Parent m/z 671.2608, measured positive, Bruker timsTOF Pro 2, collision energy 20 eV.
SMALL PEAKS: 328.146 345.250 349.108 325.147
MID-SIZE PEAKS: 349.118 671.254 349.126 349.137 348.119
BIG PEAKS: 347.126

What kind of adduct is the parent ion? [2M+Na]+
Formula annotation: C15H21ClN4O2
